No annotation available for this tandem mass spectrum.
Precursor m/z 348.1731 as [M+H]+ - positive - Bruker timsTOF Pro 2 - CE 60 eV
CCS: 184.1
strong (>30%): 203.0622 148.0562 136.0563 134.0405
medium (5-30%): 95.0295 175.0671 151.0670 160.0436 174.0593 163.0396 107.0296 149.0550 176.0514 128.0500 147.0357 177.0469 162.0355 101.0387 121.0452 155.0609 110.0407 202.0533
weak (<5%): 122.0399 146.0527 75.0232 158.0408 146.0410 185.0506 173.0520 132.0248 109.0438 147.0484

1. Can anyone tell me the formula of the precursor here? C18H23FN3O3+
2. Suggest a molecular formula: C18H22FN3O3
3. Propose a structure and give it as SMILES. COC1CC(COC)N(C(=O)c2cnn(-c3ccc(F)cc3)c2C)C1
